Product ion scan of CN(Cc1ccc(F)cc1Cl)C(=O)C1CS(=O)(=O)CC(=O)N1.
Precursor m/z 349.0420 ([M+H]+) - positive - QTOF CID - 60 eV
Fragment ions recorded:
dominant (over 30%) | 143.0065 [C7H5ClF+]
intermediate (5 to 30%) | 107.0299 [C7H4F+],108.0377 [C7H5F+]
minor (up to 5%) | 116.9907,83.0299
